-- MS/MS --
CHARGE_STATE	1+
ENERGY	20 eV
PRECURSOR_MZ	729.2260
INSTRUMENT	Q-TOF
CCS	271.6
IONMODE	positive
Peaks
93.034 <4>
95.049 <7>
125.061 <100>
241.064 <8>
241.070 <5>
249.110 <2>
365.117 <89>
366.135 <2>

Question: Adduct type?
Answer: [2M+H]+
Question: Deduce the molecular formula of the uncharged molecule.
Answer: C17H20N2O5S
Question: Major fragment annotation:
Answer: 365.117 C17H21N2O5S+, 241.064 C10H13N2O3S+, 125.061 C7H9O2+
Question: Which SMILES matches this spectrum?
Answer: COCC(NS(=O)(=O)c1ccc2c(c1)CCCC(=O)N2)c1ccco1
